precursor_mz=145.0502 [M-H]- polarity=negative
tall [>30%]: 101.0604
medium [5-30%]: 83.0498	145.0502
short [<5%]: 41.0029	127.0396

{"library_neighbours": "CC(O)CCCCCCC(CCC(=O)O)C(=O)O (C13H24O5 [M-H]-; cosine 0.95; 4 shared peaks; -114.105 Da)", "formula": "C6H10O4", "precursor_ion": "C6H9O4-", "smiles": "CC(CC(=O)O)CC(=O)O", "name": "3-METHYLGLUTARIC ACID", "instrument": "Orbitrap ID-X, MSn scans merged into one pseudo-MS2", "collision_energy": "NCE 20/30/40/60 merged"}
